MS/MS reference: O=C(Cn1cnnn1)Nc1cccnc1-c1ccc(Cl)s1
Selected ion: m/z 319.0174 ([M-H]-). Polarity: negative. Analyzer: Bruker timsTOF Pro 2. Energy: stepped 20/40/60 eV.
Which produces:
high, above 30% of base peak: [173.018 [C9H5N2S-], 291.011, 319.018 [C12H8ClN6OS-], 172.011 [C9H4N2S-]]
mid, 5-30%: [208.995 [C9H6ClN2S-], 141.046, 214.021]
low, below 5%: [154.054]
Collision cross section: 166.8
